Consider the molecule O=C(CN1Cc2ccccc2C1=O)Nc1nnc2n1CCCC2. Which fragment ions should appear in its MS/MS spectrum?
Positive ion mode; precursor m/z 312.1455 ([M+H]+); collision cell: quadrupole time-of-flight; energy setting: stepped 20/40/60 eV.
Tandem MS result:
strong (>30%): 139.0988 146.0610 312.1457
medium (5-30%): 91.0550 97.0516 119.0499 174.0558
weak (<5%): 151.0985
CCS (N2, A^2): 172.3
